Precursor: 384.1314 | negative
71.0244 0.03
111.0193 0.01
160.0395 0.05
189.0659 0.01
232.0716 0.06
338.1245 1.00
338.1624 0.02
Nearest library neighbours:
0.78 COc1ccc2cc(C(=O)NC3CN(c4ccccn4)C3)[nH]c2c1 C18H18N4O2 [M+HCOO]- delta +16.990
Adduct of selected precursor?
[M+HCOO]-
Which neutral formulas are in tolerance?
C17H17N5O3 (+0.2 ppm), C13H21F3N3O2P (+2.5 ppm), C12H26ClN5S2 (+4.1 ppm); 24 CHNOPSFCl formulas within 5 ppm
Give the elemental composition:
C17H17N5O3
Main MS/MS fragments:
338.1245 C17H16N5O3-, 71.0244 C2H3N2O-
What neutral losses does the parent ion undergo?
CH2O2 (formic acid from the adduct) to 338.1245
Which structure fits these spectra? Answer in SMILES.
Cn1cccc1-c1noc(CNC(=O)CNC(=O)c2ccccc2)n1
Instrument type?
Orbitrap ID-X
Which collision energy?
NCE 15
